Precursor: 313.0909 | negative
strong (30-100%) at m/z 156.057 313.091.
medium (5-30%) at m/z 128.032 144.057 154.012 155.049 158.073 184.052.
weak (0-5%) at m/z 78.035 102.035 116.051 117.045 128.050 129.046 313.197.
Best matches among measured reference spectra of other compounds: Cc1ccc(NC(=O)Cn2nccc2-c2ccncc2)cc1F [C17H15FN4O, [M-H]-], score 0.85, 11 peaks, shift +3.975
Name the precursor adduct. [M-H]-
State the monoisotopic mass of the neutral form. 314.0979
Formula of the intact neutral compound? C16H12F2N4O
Substructure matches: amide; benzene ring; pyridine; pyrazole; aryl fluoride
In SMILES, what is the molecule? c1c(NC(=O)Cn2nccc2-c2ccncc2)ccc(F)c1F
MS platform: Bruker timsTOF Pro 2
Collision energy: 20/40/60 eV combined
Collision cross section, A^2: 174.5
